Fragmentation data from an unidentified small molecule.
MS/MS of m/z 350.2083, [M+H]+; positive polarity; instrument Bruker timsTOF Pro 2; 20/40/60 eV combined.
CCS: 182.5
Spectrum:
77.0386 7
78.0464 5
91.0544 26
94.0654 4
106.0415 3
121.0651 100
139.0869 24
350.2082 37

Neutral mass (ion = [M+H]+): 350.2083 - 1.0073 = 349.2010 Da.
Of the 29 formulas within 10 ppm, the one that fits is C18H27N3O4 (+2.5 ppm, RDBE 7).
Fragment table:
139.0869 C7H11N2O+, loss of C11H17NO3
121.0651 C8H9O+, loss of C10H19N3O3
94.0654 C6H8N+, loss of C12H20N2O4
91.0544 C7H7+, loss of C11H21N3O4; benzyl/tropylium
78.0464 C6H6+, loss of C12H22N3O4
77.0386 C6H5+, loss of C12H23N3O4; phenyl
Substructures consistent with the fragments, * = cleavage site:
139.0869 *C1CCN(CC(N)=O)CC1
121.0651 *Cc1cccc(OC)c1
94.0654 *CN1CCC(*)CC1
91.0544 *Cc1cccc(*)c1
The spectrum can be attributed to N-[1-(carbamoylmethyl)piperidin-4-yl]-2-[(3-methoxyphenyl)methoxy]propanamide, C18H27N3O4, COc1cccc(COC(C)C(=O)NC2CCN(CC(N)=O)CC2)c1.
